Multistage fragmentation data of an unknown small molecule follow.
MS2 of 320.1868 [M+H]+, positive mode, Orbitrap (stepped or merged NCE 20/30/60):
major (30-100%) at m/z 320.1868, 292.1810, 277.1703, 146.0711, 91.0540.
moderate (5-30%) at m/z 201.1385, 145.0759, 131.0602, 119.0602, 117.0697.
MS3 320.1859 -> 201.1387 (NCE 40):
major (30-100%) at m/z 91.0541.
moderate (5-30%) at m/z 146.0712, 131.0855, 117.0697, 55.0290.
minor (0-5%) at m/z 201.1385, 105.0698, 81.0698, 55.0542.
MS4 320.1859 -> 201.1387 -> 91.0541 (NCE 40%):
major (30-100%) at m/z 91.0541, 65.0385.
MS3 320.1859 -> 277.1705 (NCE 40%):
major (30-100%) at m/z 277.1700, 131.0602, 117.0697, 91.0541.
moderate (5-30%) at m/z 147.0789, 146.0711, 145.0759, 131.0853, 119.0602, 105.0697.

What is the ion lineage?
C19H22N5+ -(HN3)-> C19H21N2+
FORMULA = C19H21N5
SMILES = c1ccc(CC2CCN(c3nnnn3-c3ccccc3)CC2)cc1
